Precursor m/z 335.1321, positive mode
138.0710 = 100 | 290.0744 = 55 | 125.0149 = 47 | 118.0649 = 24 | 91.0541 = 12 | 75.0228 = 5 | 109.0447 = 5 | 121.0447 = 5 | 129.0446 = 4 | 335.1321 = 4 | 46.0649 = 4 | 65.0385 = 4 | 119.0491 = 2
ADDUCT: [M+H]+
CANDIDATE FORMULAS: C18H20ClFN2O (0.0 ppm), C17H20FN2O2P (+0.5 ppm), C19H18N4S (-1.2 ppm), C18H22O4S (+2.8 ppm); 33 CHNOPSFCl formulas within 5 ppm
FORMULA: C18H20ClFN2O
PRECURSOR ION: C18H21ClFN2O+
FRAGMENTS: 290.0744 C16H14ClFNO+, 138.0710 C8H9FN+, 118.0649 C8H8N+, 91.0541 C7H7+, 75.0228 C6H3+
NEUTRAL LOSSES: C2H7N (dimethylamine or ethylamine) to 290.0744
DIAGNOSTIC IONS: 109.0447 = fluorobenzyl, 91.0541 = benzyl/tropylium
SMILES: c1cc(C(CNC(=O)Cc2ccc(Cl)cc2)N(C)C)ccc1F
INSTRUMENT: Orbitrap ID-X, MSn scans merged into one pseudo-MS2
COLLISION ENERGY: stepped or merged NCE 15/20/30/40/60
